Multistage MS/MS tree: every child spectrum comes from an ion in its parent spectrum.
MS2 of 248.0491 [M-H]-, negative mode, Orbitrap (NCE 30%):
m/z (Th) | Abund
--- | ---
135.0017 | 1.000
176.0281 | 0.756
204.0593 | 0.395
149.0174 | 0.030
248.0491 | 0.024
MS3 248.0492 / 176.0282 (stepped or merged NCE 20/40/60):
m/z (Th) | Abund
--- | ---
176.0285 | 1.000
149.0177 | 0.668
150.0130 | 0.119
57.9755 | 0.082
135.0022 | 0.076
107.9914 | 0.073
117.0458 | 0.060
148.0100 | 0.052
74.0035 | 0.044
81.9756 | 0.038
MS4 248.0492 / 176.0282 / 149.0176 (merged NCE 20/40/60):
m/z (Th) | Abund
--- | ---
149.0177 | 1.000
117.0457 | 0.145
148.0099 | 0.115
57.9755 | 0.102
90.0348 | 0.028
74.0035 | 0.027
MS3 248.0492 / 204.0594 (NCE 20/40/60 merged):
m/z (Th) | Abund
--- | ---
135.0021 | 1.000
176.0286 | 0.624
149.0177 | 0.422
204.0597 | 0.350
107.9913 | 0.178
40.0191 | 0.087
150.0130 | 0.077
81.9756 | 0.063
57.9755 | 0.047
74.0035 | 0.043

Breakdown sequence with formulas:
C11H10N3O2S-, minus C3H4O2 gives C8H6N3S-, minus CHN gives C7H5N2S-
C11H10N3O2S-, minus CO2 gives C10H10N3S-
formula: C11H11N3O2S
smiles: O=C(O)C1CCCN1c1ncnc2sccc12
